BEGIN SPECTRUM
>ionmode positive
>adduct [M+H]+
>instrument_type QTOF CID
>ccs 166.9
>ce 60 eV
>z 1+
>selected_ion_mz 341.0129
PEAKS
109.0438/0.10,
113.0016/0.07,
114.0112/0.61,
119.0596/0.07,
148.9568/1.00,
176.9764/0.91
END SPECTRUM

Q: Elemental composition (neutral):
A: C11H14Cl2N2O4S
Q: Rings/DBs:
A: 5
Q: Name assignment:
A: N-(2,4-dichloro-5-hydroxyphenyl)-1,4-oxazepane-4-sulfonamide
Q: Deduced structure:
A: O=S(=O)(Nc1cc(O)c(Cl)cc1Cl)N1CCCOCC1
